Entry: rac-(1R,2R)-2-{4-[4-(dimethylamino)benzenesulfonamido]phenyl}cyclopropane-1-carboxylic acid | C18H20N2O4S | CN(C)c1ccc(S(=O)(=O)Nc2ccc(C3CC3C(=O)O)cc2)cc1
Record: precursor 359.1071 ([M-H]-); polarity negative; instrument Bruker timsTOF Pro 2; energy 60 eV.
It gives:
major:
132.0823 [C9H10N-]; 170.0285 [C7H8NO2S-]; 235.1244; 299.0859 [C16H15N2O2S-]
moderate:
63.9648; 104.0516 [C7H6N-]; 120.0457; 120.0823 [C8H10N-]; 130.0653 [C9H8N-]; 131.0746 [C9H9N-]; 168.0146; 259.0538 [C13H11N2O2S-]
minor:
106.0664 [C7H8N-]; 117.0532; 176.0734; 184.0441 [C8H10NO2S-]; 184.0507; 195.0895; 300.0934 [C16H16N2O2S-]; 343.0731 [C17H15N2O4S-]
